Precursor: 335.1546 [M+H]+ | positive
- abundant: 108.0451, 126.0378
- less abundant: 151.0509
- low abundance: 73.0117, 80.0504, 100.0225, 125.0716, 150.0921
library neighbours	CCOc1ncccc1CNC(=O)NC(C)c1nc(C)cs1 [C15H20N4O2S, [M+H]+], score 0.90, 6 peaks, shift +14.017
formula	C16H22N4O2S
fragments	151.0509 C7H7N2O2+, 126.0378 C6H8NS+, 108.0451 C6H6NO+
smiles	CCCOc1ccc(CNC(=O)NC(C)c2nc(C)cs2)cn1
instrument	Bruker timsTOF Pro 2
collision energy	40 eV
ccs	184.4
